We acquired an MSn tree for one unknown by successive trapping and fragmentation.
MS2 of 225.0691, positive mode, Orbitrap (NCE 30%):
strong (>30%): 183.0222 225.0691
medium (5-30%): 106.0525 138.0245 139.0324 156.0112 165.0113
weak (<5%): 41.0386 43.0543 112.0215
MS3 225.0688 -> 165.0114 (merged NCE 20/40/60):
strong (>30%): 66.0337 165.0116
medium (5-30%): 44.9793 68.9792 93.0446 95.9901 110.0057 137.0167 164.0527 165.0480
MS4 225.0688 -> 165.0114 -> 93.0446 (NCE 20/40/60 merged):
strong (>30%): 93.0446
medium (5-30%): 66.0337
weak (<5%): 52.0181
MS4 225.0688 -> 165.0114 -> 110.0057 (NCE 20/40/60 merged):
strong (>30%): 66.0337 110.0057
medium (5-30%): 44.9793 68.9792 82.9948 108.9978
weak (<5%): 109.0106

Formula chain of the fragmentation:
C10H13N2O2S+ -(C3H8O)-> C7H5N2OS+ -(C2HNO)-> C5H4NS+
ADDUCT: [M+H]+
FORMULA: C10H12N2O2S
SMILES: CC(C)c1nn(C)c2sc(C(=O)O)cc12
NAME: 1-methyl-3-(propan-2-yl)-1H-thieno[2,3-c]pyrazole-5-carboxylic acid
